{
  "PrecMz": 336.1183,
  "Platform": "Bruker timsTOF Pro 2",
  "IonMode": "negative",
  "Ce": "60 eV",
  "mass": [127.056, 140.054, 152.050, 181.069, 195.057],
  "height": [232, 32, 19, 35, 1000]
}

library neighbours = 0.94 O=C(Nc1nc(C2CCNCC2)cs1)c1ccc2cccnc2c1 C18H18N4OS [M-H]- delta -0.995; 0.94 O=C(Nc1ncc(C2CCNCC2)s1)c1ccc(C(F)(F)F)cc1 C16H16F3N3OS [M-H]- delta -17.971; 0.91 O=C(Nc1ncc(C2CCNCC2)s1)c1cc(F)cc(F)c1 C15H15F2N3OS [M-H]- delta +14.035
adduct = [M-H]-
formula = C19H19N3OS
smiles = O=C(Nc1nc(C2CCNCC2)cs1)c1cccc2ccccc12
